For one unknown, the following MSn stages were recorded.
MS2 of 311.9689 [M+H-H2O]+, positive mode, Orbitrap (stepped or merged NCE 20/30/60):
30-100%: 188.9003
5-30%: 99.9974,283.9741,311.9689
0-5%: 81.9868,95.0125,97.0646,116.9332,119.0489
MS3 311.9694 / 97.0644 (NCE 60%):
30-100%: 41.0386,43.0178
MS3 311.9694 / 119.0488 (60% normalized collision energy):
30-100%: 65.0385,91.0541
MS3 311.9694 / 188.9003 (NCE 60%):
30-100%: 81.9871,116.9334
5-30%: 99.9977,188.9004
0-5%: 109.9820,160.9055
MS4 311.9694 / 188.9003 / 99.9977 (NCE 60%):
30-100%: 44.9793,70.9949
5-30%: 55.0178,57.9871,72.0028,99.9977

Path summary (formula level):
C12H11BrNO2S+, minus C6H2BrNOS gives C6H9O+
C12H11BrNO2S+, minus C7H9NO gives C5H2BrOS+
Neutral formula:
C12H12BrNO3S
Deduced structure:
CC(O)(CNC(=O)c1cc(Br)cs1)c1ccco1
